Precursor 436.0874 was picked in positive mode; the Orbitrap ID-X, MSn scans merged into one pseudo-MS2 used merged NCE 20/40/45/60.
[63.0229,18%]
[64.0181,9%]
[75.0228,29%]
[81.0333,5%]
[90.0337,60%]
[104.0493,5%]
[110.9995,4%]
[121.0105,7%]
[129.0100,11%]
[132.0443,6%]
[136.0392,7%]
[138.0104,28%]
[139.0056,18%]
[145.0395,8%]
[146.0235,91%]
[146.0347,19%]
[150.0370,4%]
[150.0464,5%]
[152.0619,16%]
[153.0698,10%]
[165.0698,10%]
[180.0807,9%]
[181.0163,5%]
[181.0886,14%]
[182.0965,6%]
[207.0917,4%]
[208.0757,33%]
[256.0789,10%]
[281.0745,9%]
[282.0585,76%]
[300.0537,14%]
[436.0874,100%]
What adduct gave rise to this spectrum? [M+H]+. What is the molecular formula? C23H18ClN3O2S. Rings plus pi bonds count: 16. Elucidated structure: O=C(NN=Cc1ccc(Cl)cc1)c1ccc(N2C(=O)CSC2c2ccccc2)cc1.
